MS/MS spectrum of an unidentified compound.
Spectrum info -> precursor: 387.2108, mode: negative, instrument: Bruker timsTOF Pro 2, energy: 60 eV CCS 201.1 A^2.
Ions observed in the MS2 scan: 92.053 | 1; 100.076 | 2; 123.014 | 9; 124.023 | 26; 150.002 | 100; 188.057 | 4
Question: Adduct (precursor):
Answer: [M-H]-
Question: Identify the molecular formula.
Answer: C22H32N2O2S
Question: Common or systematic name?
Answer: N-[2-(cyclopentylsulfanyl)phenyl]-1-(2,2-dimethylpropanoyl)piperidine-4-carboxamide
Question: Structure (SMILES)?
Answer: CC(C)(C)C(=O)N1CCC(C(=O)Nc2ccccc2SC2CCCC2)CC1
